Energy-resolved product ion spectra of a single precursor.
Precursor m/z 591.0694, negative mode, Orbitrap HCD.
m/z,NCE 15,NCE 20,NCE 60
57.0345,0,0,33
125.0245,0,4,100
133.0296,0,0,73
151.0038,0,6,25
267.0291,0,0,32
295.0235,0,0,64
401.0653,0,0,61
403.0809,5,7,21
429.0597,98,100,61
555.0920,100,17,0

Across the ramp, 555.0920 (C30H19O11-) is the base peak at the low end and 125.0245 (C6H5O3-) at the high end.
Which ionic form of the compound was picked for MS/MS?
[M+Cl]-
What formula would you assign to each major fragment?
555.0920 C30H19O11-; 267.0291 C15H7O5-; 151.0038 C7H3O4-; 133.0296 C8H5O2-; 125.0245 C6H5O3-
Give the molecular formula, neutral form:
C30H20O11
In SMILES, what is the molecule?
O=C1c2c(O)cc(O)cc2OC(c2ccc(O)c(O)c2)C1c1c(O)cc(O)c2c(=O)cc(-c3ccc(O)cc3)oc12
Best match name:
3'-Hydroxy-Volkensiflavon
Taxa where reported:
Garcinia nervosa
